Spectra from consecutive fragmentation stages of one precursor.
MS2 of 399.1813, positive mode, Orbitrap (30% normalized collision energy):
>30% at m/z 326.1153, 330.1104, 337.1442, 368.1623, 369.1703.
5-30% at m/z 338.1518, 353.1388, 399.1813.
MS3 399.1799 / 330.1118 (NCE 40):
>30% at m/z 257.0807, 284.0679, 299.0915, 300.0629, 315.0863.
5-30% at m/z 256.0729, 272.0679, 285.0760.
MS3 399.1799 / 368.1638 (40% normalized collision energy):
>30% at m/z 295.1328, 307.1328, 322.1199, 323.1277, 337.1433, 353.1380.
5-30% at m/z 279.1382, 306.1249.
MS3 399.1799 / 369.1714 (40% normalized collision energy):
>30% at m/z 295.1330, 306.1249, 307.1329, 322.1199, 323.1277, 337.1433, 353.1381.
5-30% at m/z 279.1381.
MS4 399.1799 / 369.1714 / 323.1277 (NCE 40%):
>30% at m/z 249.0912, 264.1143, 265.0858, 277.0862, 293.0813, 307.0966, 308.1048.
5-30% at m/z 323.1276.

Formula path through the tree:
C23H27O6+, minus C5H9 gives C18H18O6+
C23H27O6+, minus CH3O gives C22H24O5+
C23H27O6+, minus CH2O gives C22H25O5+, minus C2H6O gives C20H19O4+
Which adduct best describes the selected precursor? [M+H-H2O]+. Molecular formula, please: C23H28O7. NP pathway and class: Shikimates and Phenylpropanoids; Lignans; Dibenzocyclooctadienes lignans. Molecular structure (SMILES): c12cc3c(c(OC)c1-c1c(cc(OC)c(OC)c1OC)C(O)C(C)C(C)C2)OCO3. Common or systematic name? Gomisin O.
